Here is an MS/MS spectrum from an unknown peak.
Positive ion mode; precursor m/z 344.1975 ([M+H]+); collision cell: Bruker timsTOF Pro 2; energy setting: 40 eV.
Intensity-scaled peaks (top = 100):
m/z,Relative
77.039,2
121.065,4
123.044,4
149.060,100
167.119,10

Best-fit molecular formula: C19H25N3O3
Assigned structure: CCn1cc(C2OCCC2CNCc2ccc3c(c2)OCCO3)cn1
